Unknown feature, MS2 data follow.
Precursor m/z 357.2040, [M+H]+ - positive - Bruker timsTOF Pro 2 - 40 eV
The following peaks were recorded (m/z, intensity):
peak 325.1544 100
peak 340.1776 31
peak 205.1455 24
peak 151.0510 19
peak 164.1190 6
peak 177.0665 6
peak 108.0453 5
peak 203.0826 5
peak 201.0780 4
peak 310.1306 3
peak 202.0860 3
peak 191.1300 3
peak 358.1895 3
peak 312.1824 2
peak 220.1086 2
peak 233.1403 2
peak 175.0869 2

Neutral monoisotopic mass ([M+H]+): 357.2040 - 1.0073 = 356.1967 Da
Within 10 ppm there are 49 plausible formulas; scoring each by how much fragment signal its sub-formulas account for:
C10H26ClFN10O +1.0 ppm, 92%
C15H25FN6O3 -1.4 ppm, 91%
C18H24N6O2 +1.8 ppm, 95%
On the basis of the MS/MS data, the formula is C18H24N6O2 (+1.8 ppm; 10 rings and double bonds).
Here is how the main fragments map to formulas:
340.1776 C18H22N5O2+, loss of ammonia (H3N)
325.1544 C17H19N5O2+, loss of CH6N
205.1455 C11H17N4+, loss of C7H8N2O2
203.0826 C11H11N2O2+, loss of C7H14N4
177.0665 C9H9N2O2+, loss of C9H16N4
164.1190 C9H14N3+, loss of C9H11N3O2
151.0510 C7H7N2O2+, loss of C11H18N4
108.0453 C6H6NO+, loss of C12H19N5O
Note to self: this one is CC1c2nnc(C3CCCC3)n2CCN1C(=O)c1cc(C(N)=O)cn1C, C18H24N6O2.
